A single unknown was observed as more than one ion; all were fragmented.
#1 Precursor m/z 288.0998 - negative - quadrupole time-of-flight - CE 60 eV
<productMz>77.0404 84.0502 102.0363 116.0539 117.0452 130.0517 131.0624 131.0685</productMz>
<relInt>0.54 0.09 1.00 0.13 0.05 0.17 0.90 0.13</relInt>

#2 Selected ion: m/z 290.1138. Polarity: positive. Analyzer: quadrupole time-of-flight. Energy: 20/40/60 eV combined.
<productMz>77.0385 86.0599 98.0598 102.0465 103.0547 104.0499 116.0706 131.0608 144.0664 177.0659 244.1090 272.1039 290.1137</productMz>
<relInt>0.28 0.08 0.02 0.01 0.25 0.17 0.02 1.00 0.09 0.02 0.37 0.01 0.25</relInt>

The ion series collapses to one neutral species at 289.1071 from 288.0998 as [M-H]-, 289.1065 from 290.1138 as [M+H]+.
Based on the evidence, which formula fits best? C14H15N3O4
Major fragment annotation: from the [M-H]- precursor, 131.0624 C8H7N2-; 130.0517 C5H8NO3-; 117.0452 C7H5N2-; 102.0363 C7H4N-
Which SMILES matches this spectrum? O=C(O)C1COCCN1C(=O)Cn1ncc2ccccc21
